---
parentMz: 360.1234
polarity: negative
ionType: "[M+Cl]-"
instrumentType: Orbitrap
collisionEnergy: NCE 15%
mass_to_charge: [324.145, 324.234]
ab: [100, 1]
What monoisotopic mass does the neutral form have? 325.1539. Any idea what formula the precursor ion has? C17H19ClN5O2-. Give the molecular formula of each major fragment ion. 324.145 C17H18N5O2-. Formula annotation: C17H19N5O2. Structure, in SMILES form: CC(C)n1nnc2ccc(NC(=O)CCn3cccc3)cc2c1=O.
